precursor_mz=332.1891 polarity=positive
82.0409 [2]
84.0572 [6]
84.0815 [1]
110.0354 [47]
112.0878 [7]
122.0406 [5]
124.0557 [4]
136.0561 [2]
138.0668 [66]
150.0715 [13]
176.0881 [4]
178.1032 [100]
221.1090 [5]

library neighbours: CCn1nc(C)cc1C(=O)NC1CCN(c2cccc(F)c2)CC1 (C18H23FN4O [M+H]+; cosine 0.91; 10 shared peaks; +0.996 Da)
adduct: [M+H]+
formula: C17H22FN5O
fragments: 178.1032 C11H13FN+, 150.0715 C9H9FN+, 138.0668 C6H8N3O+, 112.0878 C5H10N3+, 110.0354 C4H4N3O+
rdbe: 9
smiles: C(=O)(Nc1ccnn1CC)NC1CCCN(c2ccccc2F)C1
instrument: Bruker timsTOF Pro 2
collision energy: 40 eV
ccs: 184.6
